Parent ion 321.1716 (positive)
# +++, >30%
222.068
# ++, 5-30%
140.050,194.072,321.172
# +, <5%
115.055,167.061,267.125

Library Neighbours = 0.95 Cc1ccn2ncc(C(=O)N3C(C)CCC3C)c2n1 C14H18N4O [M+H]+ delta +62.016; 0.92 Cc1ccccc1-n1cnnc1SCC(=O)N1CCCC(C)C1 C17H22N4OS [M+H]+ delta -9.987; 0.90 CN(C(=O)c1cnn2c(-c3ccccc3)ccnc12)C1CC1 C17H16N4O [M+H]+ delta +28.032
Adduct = [M+H]+
Candidate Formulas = C19H20N4O (+1.9 ppm), C11H24N6O3S (+3.9 ppm), C11H24F4N4S (-4.6 ppm), C17H30Cl2O (-9.5 ppm); 30 CHNOPSFCl formulas within 10 ppm
Formula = C19H20N4O
Smiles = CCN(CC1CC1)C(=O)c1cnn2c(-c3ccccc3)ccnc12
Instrument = Bruker timsTOF Pro 2
Collision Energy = 20/40/60 eV combined
Ccs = 177.2
